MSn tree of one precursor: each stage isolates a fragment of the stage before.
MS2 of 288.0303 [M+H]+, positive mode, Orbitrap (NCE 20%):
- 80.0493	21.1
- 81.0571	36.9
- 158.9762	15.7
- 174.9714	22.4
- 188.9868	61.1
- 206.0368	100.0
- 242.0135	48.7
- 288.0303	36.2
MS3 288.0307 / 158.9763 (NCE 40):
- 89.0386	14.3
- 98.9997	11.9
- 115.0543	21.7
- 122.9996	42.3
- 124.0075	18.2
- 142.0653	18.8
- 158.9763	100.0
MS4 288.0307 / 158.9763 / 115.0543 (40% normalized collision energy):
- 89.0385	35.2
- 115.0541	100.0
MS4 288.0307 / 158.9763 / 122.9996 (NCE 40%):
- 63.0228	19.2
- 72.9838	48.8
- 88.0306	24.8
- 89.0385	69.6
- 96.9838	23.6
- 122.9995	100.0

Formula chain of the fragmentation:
C11H12Cl2N3O2+, minus C4H7N3O2 gives C7H5Cl2+, minus ClH gives C7H4Cl+
- Neutral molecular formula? C11H11Cl2N3O2
- Proposed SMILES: OCc1cn(CCOc2c(Cl)cccc2Cl)nn1
